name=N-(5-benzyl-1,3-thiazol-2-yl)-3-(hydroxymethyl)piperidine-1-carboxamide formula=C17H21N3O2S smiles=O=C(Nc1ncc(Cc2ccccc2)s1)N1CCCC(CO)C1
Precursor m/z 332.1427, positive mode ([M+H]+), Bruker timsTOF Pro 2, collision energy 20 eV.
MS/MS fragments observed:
• 98.0969 <3>
• 116.1074 <100>
• 142.0870 <8>
• 191.0647 <9>
• 217.0437 <82>
• 332.1438 <86>
